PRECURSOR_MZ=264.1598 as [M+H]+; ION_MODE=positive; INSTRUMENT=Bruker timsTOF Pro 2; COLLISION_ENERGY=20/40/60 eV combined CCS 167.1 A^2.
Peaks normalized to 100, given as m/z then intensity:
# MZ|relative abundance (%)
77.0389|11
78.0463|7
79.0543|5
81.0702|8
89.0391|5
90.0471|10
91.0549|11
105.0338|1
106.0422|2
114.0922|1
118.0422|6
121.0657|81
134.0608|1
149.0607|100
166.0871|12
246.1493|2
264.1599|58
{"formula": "C15H21NO3", "smiles": "COC(=O)c1ccc(CNC2CCCC2CO)cc1", "name": "methyl 4-({[2-(hydroxymethyl)cyclopentyl]amino}methyl)benzoate"}
